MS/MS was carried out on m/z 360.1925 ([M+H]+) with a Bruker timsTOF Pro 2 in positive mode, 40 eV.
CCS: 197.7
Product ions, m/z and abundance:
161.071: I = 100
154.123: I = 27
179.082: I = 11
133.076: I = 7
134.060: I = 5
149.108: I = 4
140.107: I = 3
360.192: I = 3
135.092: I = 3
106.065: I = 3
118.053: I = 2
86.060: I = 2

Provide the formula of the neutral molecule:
C19H25N3O4
Can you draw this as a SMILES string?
O=C(OCC(=O)N1CCOC2CCCCC21)c1ccc(NC2CC2)nc1
